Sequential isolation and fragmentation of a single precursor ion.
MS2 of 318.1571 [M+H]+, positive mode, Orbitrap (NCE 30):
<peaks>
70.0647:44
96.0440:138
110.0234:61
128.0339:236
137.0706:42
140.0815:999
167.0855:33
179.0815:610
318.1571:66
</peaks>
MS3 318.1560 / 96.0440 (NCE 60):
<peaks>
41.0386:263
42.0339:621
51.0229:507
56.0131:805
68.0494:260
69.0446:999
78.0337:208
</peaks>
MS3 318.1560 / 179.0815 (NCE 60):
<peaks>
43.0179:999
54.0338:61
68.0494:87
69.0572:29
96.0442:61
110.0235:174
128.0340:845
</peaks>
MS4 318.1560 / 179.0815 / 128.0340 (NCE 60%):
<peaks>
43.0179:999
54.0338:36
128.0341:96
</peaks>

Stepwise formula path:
C15H20N5O3+, minus C10H14N4O2 gives C5H6NO+
C15H20N5O3+, minus C6H9N3O gives C9H11N2O2+
Formula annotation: C15H19N5O3
Structure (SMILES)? c1c(C(=O)N2CCC(Oc3cncc(N(C)C)n3)C2)noc1C
